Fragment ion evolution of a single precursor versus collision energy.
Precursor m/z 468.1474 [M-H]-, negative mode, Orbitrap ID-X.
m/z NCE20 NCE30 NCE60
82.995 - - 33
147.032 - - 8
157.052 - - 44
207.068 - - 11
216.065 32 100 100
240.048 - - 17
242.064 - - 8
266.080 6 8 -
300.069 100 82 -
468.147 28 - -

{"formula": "C25H27NO6S", "smiles": "COC(=O)C1=C(C)NC2=C(C(=O)CC(c3cccs3)C2)C1c1ccc(OC)c(OC)c1OC"}
